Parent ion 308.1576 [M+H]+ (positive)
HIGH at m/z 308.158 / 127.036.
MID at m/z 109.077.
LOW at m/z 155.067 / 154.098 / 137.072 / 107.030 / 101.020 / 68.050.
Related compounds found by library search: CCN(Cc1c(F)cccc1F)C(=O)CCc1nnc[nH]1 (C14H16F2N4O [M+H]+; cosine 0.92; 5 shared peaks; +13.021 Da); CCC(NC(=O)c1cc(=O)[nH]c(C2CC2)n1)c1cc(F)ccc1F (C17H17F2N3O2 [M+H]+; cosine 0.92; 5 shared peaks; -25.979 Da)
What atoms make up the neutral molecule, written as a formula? C16H19F2N3O
Sum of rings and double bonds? 8
List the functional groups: amide, benzene ring, pyrazole, aryl fluoride
Molecular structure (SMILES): CCC(NC(=O)Cc1c(C)n[nH]c1C)c1cc(F)ccc1F
MS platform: Bruker timsTOF Pro 2
Energy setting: 20/40/60 eV combined
CCS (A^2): 179.9
